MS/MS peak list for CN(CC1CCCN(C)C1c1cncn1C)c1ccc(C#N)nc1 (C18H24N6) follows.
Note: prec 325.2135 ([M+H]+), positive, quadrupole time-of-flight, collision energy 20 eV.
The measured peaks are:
83.060 47 "C4H7N2+", 110.097 4 "C7H12N+", 146.072 36 "C8H8N3+", 212.118 5 "C13H14N3+", 243.161 21 "C14H19N4+", 325.214 100 "C18H25N6+"
